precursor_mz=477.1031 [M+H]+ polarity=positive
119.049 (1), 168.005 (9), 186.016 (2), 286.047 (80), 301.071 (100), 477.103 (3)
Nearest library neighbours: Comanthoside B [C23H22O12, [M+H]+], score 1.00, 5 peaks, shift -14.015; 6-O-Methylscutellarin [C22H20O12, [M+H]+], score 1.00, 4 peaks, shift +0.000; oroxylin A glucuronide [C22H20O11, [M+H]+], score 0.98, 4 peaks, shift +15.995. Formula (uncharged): C22H20O12. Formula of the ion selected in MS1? C22H21O12+. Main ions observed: 301.071 C16H13O6+, 286.047 C15H10O6+. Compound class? Phenylpropanoids and polyketides > Flavonoids > Flavonoid glycosides. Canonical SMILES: COc1c(OC2OC(C(=O)O)C(O)C(O)C2O)cc2oc(-c3ccccc3O)cc(=O)c2c1O. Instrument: Orbitrap ID-X. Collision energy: stepped or merged NCE 20/30/60.
